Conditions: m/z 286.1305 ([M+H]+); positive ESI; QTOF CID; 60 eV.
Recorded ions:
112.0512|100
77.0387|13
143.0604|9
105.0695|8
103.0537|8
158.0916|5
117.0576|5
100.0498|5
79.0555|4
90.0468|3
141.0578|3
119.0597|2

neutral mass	285.1226
precursor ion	C14H16N5O2+
fragments	143.0604 C9H7N2+, 112.0512 C4H6N3O+, 105.0695 C8H9+, 103.0537 C8H7+, 100.0498 C3H6N3O+, 79.0555 C6H7+, 77.0387 C6H5+
diagnostic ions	77.0387 = phenyl
formula	C14H15N5O2
rdbe	10
groups	benzene ring
smiles	CCc1ccc(-c2noc(Cn3ncn(C)c3=O)n2)cc1
